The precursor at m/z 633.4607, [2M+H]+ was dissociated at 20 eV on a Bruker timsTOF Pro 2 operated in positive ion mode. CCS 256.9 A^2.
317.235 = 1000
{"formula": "C18H28N4O"}
